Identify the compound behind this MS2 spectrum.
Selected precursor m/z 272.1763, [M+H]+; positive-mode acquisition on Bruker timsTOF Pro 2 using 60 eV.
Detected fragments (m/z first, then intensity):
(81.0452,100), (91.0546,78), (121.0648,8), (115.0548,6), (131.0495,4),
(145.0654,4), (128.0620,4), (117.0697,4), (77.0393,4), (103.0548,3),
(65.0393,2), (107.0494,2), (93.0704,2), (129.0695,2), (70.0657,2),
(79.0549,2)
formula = C16H21N3O
smiles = COc1ccccc1CC1CCCN1Cc1ccn[nH]1
